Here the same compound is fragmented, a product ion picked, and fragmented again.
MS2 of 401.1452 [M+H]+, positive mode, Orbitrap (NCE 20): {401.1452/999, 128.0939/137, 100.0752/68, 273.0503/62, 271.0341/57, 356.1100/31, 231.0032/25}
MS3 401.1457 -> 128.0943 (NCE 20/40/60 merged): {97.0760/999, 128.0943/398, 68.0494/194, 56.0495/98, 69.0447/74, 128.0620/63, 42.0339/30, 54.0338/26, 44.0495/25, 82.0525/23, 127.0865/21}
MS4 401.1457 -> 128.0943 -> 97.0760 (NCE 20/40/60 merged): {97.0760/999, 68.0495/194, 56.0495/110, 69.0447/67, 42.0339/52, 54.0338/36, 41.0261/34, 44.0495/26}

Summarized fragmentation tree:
C22H26ClN2OS+ -(C16H14ClS)-> C6H12N2O+ -(CH3O)-> C5H9N2+
What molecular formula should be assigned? C22H25ClN2OS
Best-matching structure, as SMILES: OCCN1CCN(CCC=C2c3ccccc3Sc3ccc(Cl)cc32)CC1
Compound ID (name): Zuclopenthixol
